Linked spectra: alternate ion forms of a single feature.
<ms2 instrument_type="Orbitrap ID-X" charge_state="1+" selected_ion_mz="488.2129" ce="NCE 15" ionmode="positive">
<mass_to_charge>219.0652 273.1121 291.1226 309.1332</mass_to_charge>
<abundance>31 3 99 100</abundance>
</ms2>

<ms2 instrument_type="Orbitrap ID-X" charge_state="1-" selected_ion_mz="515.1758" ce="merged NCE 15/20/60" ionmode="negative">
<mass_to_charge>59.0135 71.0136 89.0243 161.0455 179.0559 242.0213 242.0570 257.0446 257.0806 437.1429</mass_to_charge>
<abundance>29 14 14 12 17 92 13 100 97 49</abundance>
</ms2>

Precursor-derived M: 470.1791 from 488.2129 as [M+NH4]+; 470.1776 from 515.1758 as [M+HCOO]-.
Q: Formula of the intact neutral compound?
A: C22H30O11
Q: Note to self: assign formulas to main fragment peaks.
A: from the [M+HCOO]- precursor, 437.1429 C21H25O10-, 257.0806 C15H13O4-, 179.0559 C6H11O6-, 71.0136 C3H3O2-, 59.0135 C2H3O2-
Q: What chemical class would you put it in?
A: Fatty acyl glycosides
Q: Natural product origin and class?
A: Shikimates and Phenylpropanoids > Coumarins > Simple coumarins
Q: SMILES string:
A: C1(O)C(OC(C)(C)C(O)Cc2c(OC)cc3oc(=O)ccc3c2OC)OC(CO)C(O)C1O
